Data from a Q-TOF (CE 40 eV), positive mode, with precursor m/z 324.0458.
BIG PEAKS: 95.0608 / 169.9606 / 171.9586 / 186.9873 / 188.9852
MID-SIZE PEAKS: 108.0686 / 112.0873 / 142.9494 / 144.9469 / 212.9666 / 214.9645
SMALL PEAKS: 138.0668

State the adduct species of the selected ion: [M+H]+
Neutral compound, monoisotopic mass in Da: 323.0382
Calculated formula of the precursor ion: C12H15BrN5O+
Neutral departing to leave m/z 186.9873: C6H7N3O
Which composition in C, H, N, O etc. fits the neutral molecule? C12H14BrN5O
Structural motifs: urea; pyridine; pyrazole; aryl bromide
Identity: 1-(5-bromo-6-methylpyridin-2-yl)-3-[2-(1H-pyrazol-4-yl)ethyl]urea
Which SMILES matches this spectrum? Cc1nc(NC(=O)NCCc2cn[nH]c2)ccc1Br
